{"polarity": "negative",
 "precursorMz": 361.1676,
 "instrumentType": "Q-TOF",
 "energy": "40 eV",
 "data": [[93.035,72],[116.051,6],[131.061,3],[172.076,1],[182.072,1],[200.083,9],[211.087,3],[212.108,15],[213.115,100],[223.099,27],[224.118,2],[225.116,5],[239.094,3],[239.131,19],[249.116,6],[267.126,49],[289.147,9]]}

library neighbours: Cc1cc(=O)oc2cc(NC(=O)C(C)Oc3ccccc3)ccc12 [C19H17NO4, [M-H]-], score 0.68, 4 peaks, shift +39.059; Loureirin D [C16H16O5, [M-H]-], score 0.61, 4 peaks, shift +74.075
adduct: [M-H]-
neutral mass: 362.1743
formula: C21H22N4O2
fragments: 267.126 C15H15N4O-, 213.115 C12H13N4-, 93.035 C6H5O-
name: N-[2-(3-cyclopropyl-1H-1,2,4-triazol-5-yl)-4-methylphenyl]-2-phenoxypropanamide
smiles: Cc1ccc(NC(=O)C(C)Oc2ccccc2)c(-c2nc(C3CC3)n[nH]2)c1
